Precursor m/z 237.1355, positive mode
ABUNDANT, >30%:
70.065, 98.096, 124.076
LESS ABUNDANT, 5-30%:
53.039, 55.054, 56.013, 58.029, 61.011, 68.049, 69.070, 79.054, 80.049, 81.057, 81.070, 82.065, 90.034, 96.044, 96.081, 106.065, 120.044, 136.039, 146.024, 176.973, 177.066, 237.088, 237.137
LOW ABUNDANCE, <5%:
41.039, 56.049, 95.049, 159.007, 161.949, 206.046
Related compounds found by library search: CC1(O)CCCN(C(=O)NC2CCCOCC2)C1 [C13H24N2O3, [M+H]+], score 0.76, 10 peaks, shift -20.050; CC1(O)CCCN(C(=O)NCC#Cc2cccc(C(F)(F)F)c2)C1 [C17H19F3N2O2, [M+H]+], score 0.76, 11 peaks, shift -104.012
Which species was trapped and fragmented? [M+H-H2O]+
Enter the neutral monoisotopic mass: 254.1379
Formula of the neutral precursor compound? C11H18N4O3
Compound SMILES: Cc1nc(CNC(=O)N2CCCC(C)(O)C2)no1
Which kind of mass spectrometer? Orbitrap ID-X, MSn scans merged into one pseudo-MS2
CE: merged NCE 20/30/40/60
